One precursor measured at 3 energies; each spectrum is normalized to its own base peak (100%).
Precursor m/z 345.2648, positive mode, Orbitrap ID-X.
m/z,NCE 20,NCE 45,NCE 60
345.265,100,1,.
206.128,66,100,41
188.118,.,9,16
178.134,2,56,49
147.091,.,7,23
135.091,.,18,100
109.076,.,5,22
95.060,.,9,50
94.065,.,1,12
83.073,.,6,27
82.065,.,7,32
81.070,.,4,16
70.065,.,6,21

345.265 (C20H33N4O+) dominates at low energy and 135.091 (C8H11N2+) at high energy.
adduct	[M+H]+
fragments	206.128 C11H16N3O+, 188.118 C11H14N3+, 178.134 C10H16N3+, 147.091 C9H11N2+, 135.091 C8H11N2+, 109.076 C6H9N2+, 95.060 C5H7N2+, 94.065 C6H8N+
formula	C20H32N4O
smiles	CN1CCC(C(=O)NCC2CCC3(CC2)CC3)C(c2ccnn2C)C1
